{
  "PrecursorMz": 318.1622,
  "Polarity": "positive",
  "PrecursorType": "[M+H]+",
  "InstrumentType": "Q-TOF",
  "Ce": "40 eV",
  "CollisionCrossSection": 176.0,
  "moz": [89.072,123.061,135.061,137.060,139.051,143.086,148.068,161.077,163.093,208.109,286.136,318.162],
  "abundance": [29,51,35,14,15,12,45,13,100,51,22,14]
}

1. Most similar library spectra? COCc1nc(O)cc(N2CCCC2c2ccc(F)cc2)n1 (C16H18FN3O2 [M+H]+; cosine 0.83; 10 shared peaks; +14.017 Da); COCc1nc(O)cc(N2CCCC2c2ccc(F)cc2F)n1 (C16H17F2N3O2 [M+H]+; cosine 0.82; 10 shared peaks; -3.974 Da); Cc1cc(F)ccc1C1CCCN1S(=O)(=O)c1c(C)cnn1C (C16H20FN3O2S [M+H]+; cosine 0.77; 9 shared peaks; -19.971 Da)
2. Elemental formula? C17H20FN3O2
3. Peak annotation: 208.109 C10H14N3O2+, 163.093 C11H12F+, 123.061 C8H8F+
4. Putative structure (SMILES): COCc1nc(O)cc(N2CCCC2c2ccc(F)cc2C)n1
